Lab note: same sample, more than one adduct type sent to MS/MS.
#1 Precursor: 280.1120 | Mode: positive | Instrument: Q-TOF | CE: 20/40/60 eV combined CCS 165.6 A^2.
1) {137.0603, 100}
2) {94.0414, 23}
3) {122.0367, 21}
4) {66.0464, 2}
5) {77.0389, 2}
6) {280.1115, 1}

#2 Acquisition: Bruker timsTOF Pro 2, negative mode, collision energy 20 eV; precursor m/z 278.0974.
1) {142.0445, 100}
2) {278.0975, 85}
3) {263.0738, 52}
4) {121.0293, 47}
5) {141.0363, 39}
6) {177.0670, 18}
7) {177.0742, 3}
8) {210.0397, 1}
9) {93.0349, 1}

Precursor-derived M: 279.1047 from 280.1120 as [M+H]+, 279.1047 from 278.0974 as [M-H]-.
Question: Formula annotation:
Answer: C13H17N3O2S
Question: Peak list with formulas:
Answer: from the [M-H]- precursor, 263.0738 C12H13N3O2S-, 142.0445 C5H8N3S-, 121.0293 C7H5O2-
Question: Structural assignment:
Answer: CCCc1nnc(NCc2ccc(OC)c(O)c2)s1
